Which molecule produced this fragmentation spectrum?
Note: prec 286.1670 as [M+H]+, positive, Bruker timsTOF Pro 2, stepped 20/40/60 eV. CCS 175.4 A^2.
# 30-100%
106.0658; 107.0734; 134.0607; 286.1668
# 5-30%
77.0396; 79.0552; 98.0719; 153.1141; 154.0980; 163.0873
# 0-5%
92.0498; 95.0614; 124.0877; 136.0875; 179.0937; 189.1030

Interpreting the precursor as [M+H]+ gives M = 286.1670 - 1.0073, i.e. 285.1597 Da.
Of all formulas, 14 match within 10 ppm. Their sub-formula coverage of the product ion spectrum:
C12H20FN5O2 -1.3 ppm, 99%
C7H21ClFN9 +1.7 ppm, 55%
C15H19N5O +2.7 ppm, 100%
C13H24N3O2P -3.1 ppm, 93%
C12H23N5OS -9.1 ppm, 99%
Tie-break: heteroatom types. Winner C15H19N5O (+2.7 ppm, RDBE 9); runner-up C12H20FN5O2 needs more element kinds.
Assigned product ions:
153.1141 C7H13N4+, loss of C8H7NO
134.0607 C8H8NO+, loss of C7H12N4
107.0734 C7H9N+, loss of C8H11N4O
106.0658 C7H8N+, loss of C8H12N4O
98.0719 C4H8N3+, loss of C11H12N2O
Assign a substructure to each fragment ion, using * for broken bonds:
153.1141 *N1CC(n2nc(C)nc2C)C1
134.0607 *C(=O)Cc1ccc(C)nc1
107.0734 *Cc1ccc(C)nc1
106.0658 *Cc1ccc(C)nc1
The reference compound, C1C(n2nc(C)nc2C)CN1C(=O)Cc1ccc(C)nc1, has the formula C15H19N5O.
